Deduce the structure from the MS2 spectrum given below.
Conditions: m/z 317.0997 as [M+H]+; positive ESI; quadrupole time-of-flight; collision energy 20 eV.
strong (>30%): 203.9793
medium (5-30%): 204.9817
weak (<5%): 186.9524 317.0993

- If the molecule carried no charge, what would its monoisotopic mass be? 316.0915
- Elemental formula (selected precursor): C13H21N2O3S2+
- For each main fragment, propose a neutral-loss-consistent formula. 203.9793 C6H6NO3S2+; 186.9524 C6H3O3S2+
- What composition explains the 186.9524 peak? C6H3O3S2+
- Precursor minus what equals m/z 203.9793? C7H15N
- Proposed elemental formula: C13H20N2O3S2
- Calculate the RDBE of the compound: 5
- Functional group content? amide; sulfonamide; thiophene
- Structure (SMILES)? c1(C)sc(C(=O)N(CC(C)C)C2CC2)cc1S(N)(=O)=O
